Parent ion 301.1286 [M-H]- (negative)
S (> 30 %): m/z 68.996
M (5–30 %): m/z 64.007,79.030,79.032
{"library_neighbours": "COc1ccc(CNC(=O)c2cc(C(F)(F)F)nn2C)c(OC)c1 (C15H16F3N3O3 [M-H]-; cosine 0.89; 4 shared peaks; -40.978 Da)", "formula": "C13H17F3N4O", "fragments": "79.030 C4H3N2-; 68.996 CF3-", "groups": "amide, primary amine, pyrazole, trifluoromethyl", "smiles": "Cn1nc(C(F)(F)F)cc1CNC(=O)C1CC(N)C2CC12", "instrument": "Bruker timsTOF Pro 2", "collision_energy": "60 eV", "ccs": "168.4"}
